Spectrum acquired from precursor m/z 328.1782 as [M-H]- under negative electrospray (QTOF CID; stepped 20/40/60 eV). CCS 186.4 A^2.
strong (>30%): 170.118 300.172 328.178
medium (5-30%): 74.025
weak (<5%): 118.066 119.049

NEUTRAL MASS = 329.1852
PRECURSOR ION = C17H22N5O2-
FORMULA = C17H23N5O2
RDBE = 9
SMILES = CC1CCCCC1OCC(=O)NCc1ccc(-c2nnn[nH]2)cc1
